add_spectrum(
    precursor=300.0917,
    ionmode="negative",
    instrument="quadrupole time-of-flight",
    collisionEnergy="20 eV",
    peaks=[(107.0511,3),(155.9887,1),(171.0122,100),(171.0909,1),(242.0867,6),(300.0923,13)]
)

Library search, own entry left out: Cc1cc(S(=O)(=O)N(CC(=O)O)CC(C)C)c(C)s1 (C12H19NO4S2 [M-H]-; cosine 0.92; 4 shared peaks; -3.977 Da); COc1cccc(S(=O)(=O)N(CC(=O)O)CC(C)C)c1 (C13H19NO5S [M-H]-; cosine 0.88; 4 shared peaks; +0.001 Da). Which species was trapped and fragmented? [M-H]-. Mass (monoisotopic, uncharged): 301.0984. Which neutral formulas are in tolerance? C13H17ClFN3O2 (-1.2 ppm), C13H19NO5S (+1.9 ppm), C14H15N5OS (-2.5 ppm); 36 CHNOPSFCl formulas within 10 ppm. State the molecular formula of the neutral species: C13H19NO5S. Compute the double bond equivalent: 5. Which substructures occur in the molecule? carboxylic acid; methoxy; sulfonamide; benzene ring. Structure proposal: COc1ccc(S(=O)(=O)N(CC(=O)O)CC(C)C)cc1.
